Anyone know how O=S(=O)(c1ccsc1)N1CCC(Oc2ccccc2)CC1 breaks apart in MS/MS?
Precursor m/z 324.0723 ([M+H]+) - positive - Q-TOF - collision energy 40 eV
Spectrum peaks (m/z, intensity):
Ion m/z  int
76.9524  2.9
82.0661  7.0
82.9961  15.6
84.0819  21.0
98.9909  8.1
146.9577  100.0
175.9842  5.3
CCS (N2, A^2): 171.5
